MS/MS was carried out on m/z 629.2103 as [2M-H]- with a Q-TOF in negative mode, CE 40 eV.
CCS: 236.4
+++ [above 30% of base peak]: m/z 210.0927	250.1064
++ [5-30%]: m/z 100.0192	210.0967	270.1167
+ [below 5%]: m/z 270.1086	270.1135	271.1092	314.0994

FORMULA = C15H16F3NO3
FRAGMENTS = 210.0927 C14H12NO-
SMILES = O=C(CCC(F)(F)F)N1CCC(C(=O)O)(c2ccccc2)C1
NAME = 3-phenyl-1-(4,4,4-trifluorobutanoyl)pyrrolidine-3-carboxylic acid
